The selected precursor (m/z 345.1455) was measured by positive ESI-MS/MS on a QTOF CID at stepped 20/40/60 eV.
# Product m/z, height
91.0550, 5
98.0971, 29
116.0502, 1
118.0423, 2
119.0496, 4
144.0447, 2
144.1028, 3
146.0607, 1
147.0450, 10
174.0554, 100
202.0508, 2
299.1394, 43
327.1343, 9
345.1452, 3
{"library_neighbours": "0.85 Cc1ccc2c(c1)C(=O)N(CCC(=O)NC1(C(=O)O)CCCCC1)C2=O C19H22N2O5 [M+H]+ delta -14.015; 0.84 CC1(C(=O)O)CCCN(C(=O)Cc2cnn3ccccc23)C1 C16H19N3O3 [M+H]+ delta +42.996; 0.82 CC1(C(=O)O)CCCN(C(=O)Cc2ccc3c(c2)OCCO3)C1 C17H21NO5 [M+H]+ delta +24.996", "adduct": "[M+H]+", "neutral_mass": "344.1372", "formula": "C18H20N2O5", "fragments": "327.1343 C18H19N2O4+, 299.1394 C17H19N2O3+, 174.0554 C10H8NO2+, 147.0450 C9H7O2+, 98.0971 C6H12N+", "smiles": "Cc1ccc2c(c1)C(=O)N(CC(=O)N1CCCC(C)C1C(=O)O)C2=O"}
